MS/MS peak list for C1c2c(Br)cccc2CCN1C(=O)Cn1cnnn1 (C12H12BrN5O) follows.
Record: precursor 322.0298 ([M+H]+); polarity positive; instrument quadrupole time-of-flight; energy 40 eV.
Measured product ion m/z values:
115.0548 10 C9H7+
116.0626 36 C9H8+
130.0658 21 C9H8N+
131.0728 17 C9H9N+
182.9808 10 C8H8Br+
207.9758 34 C9H7BrN+
209.9919 100 C9H9BrN+
224.0074 34 C10H11BrN+
Ion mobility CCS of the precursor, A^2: 169.8
